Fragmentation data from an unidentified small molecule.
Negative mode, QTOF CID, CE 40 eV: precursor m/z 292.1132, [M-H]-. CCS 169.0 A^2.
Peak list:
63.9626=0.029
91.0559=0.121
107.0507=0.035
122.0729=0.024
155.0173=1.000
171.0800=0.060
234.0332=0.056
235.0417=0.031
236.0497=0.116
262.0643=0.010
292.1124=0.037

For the [M-H]- case the neutral comes to 292.1132 + 1.0073 = 293.1205 Da.
Formula: C14H19N3O2S, +2.3 ppm, RDBE 7 (one of 27 candidates at 10 ppm).
Fragment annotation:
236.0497 C10H10N3O2S-, loss of butene (C4H8)
235.0417 C10H9N3O2S-, loss of C4H9
234.0332 C10H8N3O2S-, loss of C4H10
155.0173 C7H7O2S-, loss of C7H11N3
91.0559 C7H7-, loss of C7H11N3O2S
Proposed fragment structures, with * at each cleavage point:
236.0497 *n1nccc1NS(=O)(=O)c1ccc(C)cc1
235.0417 *n1nccc1NS(=O)(=O)c1ccc(C)cc1
234.0332 *n1nccc1NS(=O)(=O)c1ccc(C)cc1
155.0173 *S(=O)(=O)c1ccc(C)cc1
It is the C14H19N3O2S compound drawn as Cc1ccc(S(=O)(=O)Nc2ccnn2C(C)(C)C)cc1.
